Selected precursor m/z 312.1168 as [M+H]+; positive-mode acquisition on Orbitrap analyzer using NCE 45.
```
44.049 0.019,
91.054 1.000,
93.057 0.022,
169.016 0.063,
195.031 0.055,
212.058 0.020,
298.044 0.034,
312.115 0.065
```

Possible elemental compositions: C9H19ClFN7S (0.0 ppm), C17H17N3OS (+0.9 ppm), C6H17ClF3N7O2 (+3.5 ppm); 20 CHNOPSFCl formulas within 5 ppm. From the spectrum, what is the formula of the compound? C17H17N3OS. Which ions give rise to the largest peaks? 91.054 C7H7+. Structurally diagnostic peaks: 91.054 = benzyl/tropylium. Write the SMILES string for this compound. CCc1ccc(C(=O)Nc2cc(-c3ccn[nH]3)sc2C)cc1. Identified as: 4-ETHYL-N-[2-METHYL-5-(1H-PYRAZOL-5-YL)THIOPHEN-3-YL]BENZAMIDE.
